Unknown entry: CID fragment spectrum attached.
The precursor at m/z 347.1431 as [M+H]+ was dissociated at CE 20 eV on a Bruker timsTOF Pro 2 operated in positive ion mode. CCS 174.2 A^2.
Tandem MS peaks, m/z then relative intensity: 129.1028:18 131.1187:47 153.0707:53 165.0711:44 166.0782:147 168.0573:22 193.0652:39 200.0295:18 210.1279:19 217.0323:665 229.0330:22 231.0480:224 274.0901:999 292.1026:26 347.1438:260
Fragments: 274.0901 C15H16NO2S+; 231.0480 C13H11O2S+; 217.0323 C12H9O2S+; 153.0707 C12H9+; 131.1187 C6H15N2O+
Formula: C18H22N2O3S
Smiles: CCNC(=O)CN(CC)S(=O)(=O)c1ccccc1-c1ccccc1
